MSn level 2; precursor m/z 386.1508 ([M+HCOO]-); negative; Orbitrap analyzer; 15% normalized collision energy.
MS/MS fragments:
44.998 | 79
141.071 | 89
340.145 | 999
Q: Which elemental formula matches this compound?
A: C22H19N3O
Q: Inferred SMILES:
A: Cc1nc2ccc(NC(=O)Cc3cccc4ccccc34)cc2nc1C
